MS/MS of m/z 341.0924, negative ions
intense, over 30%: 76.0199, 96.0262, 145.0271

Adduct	[M-H]-
Neutral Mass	342.0991
Formula	C16H14F4N2O2
Smiles	CC(CO)(NC(=O)c1cncc(F)c1)c1cccc(C(F)(F)F)c1
Name	5-fluoro-N-{1-hydroxy-2-[3-(trifluoromethyl)phenyl]propan-2-yl}pyridine-3-carboxamide
Instrument	Bruker timsTOF Pro 2
Collision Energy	60 eV
Ccs	173.7
